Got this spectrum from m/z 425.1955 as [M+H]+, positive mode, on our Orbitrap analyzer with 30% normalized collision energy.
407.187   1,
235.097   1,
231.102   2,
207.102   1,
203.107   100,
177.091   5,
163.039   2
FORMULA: C25H28O6
PRECURSOR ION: C25H29O6+
GROUPS: ketone, phenol, alcohol, methoxy, benzene ring
NAME: Dihydromunduletone
SMILES: COc1c(CC(=O)c2cc3c(cc2O)OC(C)(C)C(O)C3)ccc2c1C=CC(C)(C)O2
